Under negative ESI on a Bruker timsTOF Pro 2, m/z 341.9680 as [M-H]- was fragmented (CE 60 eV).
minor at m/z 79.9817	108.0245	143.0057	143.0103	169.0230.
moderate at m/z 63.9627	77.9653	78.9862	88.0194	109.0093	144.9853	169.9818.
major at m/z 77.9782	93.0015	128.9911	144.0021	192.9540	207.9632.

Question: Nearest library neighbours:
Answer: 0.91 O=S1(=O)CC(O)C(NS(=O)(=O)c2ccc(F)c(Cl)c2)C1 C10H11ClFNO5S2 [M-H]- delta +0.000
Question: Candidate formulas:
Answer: C10H11ClFNO5S2 (+0.5 ppm), C11H6F5NO2S2 (-2.1 ppm), C11H10Cl2F2NO3P (+2.7 ppm), C15H5NO7S (-9.9 ppm); 90 CHNOPSFCl formulas within 10 ppm
Question: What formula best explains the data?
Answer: C10H11ClFNO5S2
Question: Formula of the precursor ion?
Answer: C10H10ClFNO5S2-
Question: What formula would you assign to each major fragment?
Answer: 192.9540 C6H3ClFO2S-; 128.9911 C6H3ClF-; 93.0015 C2H5O2S-; 78.9862 CH3O2S-; 77.9782 CH2O2S-; 77.9653 NO2S-; 63.9627 O2S-
Question: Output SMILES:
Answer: O=S1(=O)CC(O)C(NS(=O)(=O)c2cc(F)cc(Cl)c2)C1
